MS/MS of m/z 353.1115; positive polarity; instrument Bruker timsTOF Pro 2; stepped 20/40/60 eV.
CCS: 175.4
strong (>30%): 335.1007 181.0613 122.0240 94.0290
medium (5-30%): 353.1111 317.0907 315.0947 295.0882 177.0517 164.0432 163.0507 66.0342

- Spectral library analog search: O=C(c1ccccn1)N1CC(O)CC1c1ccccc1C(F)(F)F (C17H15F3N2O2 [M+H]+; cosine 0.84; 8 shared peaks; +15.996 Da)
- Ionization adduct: [M+H]+
- Empirical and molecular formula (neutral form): C17H15F3N2O3
- Major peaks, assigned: 335.1007 C17H14F3N2O2+, 181.0613 C8H9N2O3+, 163.0507 C8H7N2O2+, 122.0240 C6H4NO2+, 94.0290 C5H4NO+
- Substructures: amide; alcohol; benzene ring; pyridine; pyrrolidine; trifluoromethyl
- Enter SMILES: O=c1cccc(C(=O)N2CC(O)CC2c2cccc(C(F)(F)F)c2)[nH]1
